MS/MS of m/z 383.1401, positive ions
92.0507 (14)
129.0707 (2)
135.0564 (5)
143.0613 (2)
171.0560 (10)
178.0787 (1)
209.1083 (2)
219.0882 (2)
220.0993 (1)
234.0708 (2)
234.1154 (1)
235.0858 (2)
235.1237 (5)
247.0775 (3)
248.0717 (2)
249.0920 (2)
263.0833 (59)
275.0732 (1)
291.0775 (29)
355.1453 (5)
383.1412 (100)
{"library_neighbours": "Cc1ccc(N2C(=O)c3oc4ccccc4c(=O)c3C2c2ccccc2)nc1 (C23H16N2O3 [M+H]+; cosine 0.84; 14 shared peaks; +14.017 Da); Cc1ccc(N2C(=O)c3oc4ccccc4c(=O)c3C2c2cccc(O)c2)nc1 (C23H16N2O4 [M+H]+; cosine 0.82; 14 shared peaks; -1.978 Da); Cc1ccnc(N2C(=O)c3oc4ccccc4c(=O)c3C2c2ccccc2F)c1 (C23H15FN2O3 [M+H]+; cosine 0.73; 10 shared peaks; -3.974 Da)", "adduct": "[M+H]+", "candidate_formulas": "C18H23ClF4O2 (+1.4 ppm), C24H18N2O3 (+2.8 ppm), C10H25Cl2FN6O4 (+7.8 ppm), C14H19ClF4N6 (+8.5 ppm); 127 CHNOPSFCl formulas within 10 ppm", "formula": "C24H18N2O3", "smiles": "Cc1ccc(C2c3c(oc4ccccc4c3=O)C(=O)N2c2ccc(C)cn2)cc1", "name": "1-(4-methylphenyl)-2-(5-methylpyridin-2-yl)-1H,2H,3H,9H-chromeno[2,3-c]pyrrole-3,9-dione", "instrument": "Bruker timsTOF Pro 2", "collision_energy": "20/40/60 eV combined", "ccs": "192.6"}
